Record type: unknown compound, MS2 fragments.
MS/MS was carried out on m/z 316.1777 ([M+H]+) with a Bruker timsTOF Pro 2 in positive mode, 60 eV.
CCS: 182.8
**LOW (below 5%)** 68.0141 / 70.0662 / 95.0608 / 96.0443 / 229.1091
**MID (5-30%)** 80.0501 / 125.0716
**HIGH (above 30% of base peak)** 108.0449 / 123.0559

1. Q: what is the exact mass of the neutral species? 315.1695
2. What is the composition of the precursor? C16H22N5O2+
3. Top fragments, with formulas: 125.0716 C6H9N2O+, 123.0559 C6H7N2O+, 108.0449 C6H6NO+, 80.0501 C5H6N+
4. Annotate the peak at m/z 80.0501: C5H6N+
5. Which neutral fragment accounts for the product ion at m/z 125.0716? C10H13N3O
6. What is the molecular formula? C16H21N5O2
7. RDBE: 9
8. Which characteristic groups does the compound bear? amide; secondary amine; pyridine; pyrrolidine; pyrazole
9. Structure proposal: N(Cc1cc(OC2CCNC2)ccn1)C(=O)c1[nH]nc(C)c1C
